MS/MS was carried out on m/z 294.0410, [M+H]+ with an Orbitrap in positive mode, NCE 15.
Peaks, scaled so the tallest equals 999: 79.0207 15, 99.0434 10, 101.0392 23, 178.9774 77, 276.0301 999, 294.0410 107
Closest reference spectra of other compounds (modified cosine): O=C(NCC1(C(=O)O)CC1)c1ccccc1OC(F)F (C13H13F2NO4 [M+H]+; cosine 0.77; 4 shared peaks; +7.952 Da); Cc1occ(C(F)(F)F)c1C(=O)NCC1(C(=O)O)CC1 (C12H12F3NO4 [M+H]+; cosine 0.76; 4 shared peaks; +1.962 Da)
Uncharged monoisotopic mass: 293.0333
Provide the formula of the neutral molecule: C11H10F3NO3S
Give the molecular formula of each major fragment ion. 276.0301 C11H9F3NO2S+; 178.9774 C6H2F3OS+
Groups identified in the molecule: carboxylic acid; amide; thiophene; trifluoromethyl
What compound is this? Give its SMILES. O=C(NCC1(C(=O)O)CC1)c1cscc1C(F)(F)F
Name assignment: 1-({[4-(trifluoromethyl)thiophen-3-yl]formamido}methyl)cyclopropane-1-carboxylic acid
